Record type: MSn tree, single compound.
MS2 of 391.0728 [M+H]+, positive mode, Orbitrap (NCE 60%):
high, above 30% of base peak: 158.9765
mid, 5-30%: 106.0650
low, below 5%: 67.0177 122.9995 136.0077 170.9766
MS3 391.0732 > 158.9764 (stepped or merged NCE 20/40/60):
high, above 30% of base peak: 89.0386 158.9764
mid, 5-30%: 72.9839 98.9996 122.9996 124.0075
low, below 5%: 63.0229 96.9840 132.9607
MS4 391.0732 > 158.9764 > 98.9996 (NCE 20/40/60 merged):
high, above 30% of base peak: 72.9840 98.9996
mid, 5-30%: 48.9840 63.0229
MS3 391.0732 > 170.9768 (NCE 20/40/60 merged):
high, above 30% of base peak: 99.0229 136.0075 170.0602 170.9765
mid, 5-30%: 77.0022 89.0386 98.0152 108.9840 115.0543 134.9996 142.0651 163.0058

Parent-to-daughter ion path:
C18H17Cl2N4O2+ -(C11H12N4O2)-> C7H5Cl2+ -(C2HCl)-> C5H4Cl+
FORMULA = C18H16Cl2N4O2
NAME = SCD inhibitor 1
SMILES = Cc1c(C(=O)Nc2ccc(CO)cc2)nnn1Cc1ccc(Cl)c(Cl)c1
